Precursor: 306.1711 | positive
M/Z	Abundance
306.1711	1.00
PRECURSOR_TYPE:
[M+H]+
Formulas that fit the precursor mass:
C14H24FNO5 (-0.1 ppm), C18H19N5 (-0.7 ppm), C10H23N7O2S (+1.4 ppm), C15H28FNS2 (-2.9 ppm), C15H20FN5O (-4.5 ppm); 8 CHNOPSFCl formulas within 5 ppm
What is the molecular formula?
C18H19N5
Instrument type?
Orbitrap ID-X
Energy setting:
NCE 20%
